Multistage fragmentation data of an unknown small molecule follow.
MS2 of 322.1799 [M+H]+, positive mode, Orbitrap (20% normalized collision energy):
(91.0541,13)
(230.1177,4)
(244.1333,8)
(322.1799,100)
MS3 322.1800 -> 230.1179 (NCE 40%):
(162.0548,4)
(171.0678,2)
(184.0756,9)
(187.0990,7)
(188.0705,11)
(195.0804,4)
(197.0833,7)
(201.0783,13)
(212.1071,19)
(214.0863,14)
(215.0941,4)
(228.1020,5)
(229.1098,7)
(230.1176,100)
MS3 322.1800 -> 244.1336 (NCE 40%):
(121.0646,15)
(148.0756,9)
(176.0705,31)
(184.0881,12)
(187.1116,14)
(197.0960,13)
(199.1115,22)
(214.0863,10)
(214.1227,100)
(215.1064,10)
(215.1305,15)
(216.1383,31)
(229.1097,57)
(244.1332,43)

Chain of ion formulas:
C21H24NO2+ -(C7H8)-> C14H16NO2+
C21H24NO2+ -(C6H6)-> C15H18NO2+
Best-fit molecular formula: C21H23NO2
Identity: 5-benzyl-8-methoxy-1,3,4,4a,5,10b-hexahydro-6(2H)-phenanthridinone
Connectivity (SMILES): COc1ccc2c(c1)C(=O)N(Cc1ccccc1)C1CCCCC21
